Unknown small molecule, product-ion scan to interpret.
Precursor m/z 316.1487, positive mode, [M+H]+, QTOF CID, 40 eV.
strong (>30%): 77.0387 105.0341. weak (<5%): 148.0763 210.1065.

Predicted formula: C17H21N3OS. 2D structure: CC(C)c1cnc(N2CCN(C(=O)c3ccccc3)CC2)s1.
